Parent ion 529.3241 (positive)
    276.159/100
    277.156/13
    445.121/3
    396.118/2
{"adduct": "[2M+Na]+", "formula": "C14H23NO3", "instrument": "Bruker timsTOF Pro 2", "collision_energy": "stepped 20/40/60 eV", "ccs": "234.0"}
